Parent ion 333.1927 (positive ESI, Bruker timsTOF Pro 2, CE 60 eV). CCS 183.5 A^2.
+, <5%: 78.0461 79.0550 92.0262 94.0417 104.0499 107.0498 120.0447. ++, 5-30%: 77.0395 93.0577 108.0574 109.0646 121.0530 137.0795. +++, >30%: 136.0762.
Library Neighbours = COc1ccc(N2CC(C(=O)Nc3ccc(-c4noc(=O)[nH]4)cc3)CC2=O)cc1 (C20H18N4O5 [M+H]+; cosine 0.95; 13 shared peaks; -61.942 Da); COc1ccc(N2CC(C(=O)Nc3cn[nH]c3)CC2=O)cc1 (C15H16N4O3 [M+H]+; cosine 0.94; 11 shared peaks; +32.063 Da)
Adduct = [M+H]+
Formula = C17H24N4O3
Fragments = 136.0762 C8H10NO+; 108.0574 C5H6N3+; 104.0499 C7H6N+; 93.0577 C6H7N+; 77.0395 C6H5+
Diagnostic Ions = 77.0395 = phenyl
Groups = amide, methoxy, tertiary amine, benzene ring
Smiles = COc1cccc(NC(=O)CN(C)Cc2nc(CC(C)C)no2)c1
